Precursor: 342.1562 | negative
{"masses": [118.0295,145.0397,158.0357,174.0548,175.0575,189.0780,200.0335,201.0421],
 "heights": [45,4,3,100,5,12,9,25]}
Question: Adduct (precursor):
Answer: [M-H]-
Question: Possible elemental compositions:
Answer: C12H22ClN9O (-0.3 ppm), C17H21N5O3 (-2.8 ppm), C9H23ClFN9O2 (-3.6 ppm); 40 CHNOPSFCl formulas within 10 ppm
Question: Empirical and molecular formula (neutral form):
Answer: C17H21N5O3
Question: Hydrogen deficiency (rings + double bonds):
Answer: 10
Question: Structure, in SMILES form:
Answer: COc1ccccc1-c1nnc(NC(=O)CN2CCCCCC2=O)[nH]1
Question: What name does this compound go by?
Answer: N-[5-(2-methoxyphenyl)-4H-1,2,4-triazol-3-yl]-2-(2-oxoazepan-1-yl)acetamide
Question: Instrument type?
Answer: Bruker timsTOF Pro 2
Question: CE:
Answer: 60 eV
Question: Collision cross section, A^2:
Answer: 189.3
